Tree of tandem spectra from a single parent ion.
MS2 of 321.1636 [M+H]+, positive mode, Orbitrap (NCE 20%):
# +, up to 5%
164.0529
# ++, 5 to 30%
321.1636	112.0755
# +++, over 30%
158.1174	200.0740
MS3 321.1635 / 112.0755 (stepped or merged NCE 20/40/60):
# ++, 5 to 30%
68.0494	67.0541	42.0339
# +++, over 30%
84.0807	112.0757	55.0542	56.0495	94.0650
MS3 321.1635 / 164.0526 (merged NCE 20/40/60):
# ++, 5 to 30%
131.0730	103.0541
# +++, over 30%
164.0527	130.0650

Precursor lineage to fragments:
C17H25N2O2S+, minus C11H15NOS gives C6H10NO+
C17H25N2O2S+, minus C8H15NO2 gives C9H10NS+
{"formula": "C17H24N2O2S", "smiles": "CCOC(=O)C1CCN(C(=S)NCCc2ccccc2)CC1", "name": "ethyl 1-[(2-phenylethyl)carbamothioyl]piperidine-4-carboxylate"}
